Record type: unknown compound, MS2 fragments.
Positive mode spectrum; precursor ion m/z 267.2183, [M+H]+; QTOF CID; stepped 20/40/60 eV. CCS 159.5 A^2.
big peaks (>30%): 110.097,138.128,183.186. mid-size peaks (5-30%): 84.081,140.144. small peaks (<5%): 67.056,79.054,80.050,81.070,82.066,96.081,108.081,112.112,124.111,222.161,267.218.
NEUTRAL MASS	266.2107
PRECURSOR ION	C14H27N4O+
FRAGMENTS	222.161 C12H20N3O+, 183.186 C11H23N2+, 140.144 C9H18N+, 138.128 C9H16N+, 112.112 C7H14N+, 110.097 C7H12N+, 84.081 C5H10N+
NEUTRAL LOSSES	C2H7N (dimethylamine or ethylamine) to 222.161
DIAGNOSTIC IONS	84.081 = tetrahydropyridinium (piperidine type)
FORMULA	C14H26N4O
RDBE	4
GROUPS	tertiary amine, piperidine
SMILES	Cc1nnc(C(C)N2CCC(CCN(C)C)CC2)o1
